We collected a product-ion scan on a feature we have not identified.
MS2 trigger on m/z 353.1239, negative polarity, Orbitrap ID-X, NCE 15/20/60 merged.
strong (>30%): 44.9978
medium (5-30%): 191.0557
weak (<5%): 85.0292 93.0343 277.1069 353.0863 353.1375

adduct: [M+HCOO]-
formula: C16H20O6
class: Terpene lactones
smiles: C=CC12COC(=O)C(=C)C1C(O)C(C(=C)C(=O)OC)C(O)C2
name: 12-Methoxyvernolepin
reported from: Baccharoides lasiopus
